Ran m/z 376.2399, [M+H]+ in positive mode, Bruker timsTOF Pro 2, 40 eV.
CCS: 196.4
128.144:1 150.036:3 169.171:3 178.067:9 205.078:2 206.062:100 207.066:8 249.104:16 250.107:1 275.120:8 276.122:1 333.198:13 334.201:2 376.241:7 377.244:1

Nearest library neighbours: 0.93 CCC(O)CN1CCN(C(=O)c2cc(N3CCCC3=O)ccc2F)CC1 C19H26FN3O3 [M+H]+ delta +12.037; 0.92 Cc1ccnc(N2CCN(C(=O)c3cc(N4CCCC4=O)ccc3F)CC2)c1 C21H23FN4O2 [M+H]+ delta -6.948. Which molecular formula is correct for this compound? C21H30FN3O2. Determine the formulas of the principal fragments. 333.198 C19H26FN2O2+; 275.120 C15H16FN2O2+; 249.104 C13H14FN2O2+; 206.062 C11H9FNO2+; 178.067 C10H9FNO+. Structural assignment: CC(C)(C)CCN1CCN(C(=O)c2cc(N3CCCC3=O)ccc2F)CC1.
